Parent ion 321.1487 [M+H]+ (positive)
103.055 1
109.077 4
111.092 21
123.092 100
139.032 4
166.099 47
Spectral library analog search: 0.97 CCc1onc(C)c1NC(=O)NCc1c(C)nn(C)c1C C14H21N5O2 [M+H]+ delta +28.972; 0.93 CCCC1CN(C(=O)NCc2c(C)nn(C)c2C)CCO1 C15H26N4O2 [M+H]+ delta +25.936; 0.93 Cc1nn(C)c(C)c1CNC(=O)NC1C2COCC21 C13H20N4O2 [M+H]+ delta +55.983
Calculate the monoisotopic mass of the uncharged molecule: 320.1404
Provide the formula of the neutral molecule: C16H21ClN4O
Which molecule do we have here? 1-[(1S)-1-(4-chlorophenyl)ethyl]-3-[(1,3,5-trimethyl-1H-pyrazol-4-yl)methyl]urea
SMILES: n1(C)nc(C)c(CNC(=O)NC(C)c2ccc(Cl)cc2)c1C
Instrument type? Bruker timsTOF Pro 2
Collision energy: 40 eV
CCS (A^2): 171.2
